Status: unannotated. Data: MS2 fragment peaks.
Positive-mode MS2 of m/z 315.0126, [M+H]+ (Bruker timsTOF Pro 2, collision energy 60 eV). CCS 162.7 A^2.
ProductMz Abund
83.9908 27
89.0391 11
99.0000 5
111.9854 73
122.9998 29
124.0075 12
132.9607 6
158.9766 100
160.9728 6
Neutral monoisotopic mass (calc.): 314.0047
Parent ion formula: C13H13Cl2N2OS+
Assign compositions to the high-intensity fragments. 158.9766 C7H5Cl2+, 122.9998 C7H4Cl+, 111.9854 C4H2NOS+
Elemental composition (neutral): C13H12Cl2N2OS
Annotated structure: CC(CNC(=O)c1cscn1)c1c(Cl)cccc1Cl
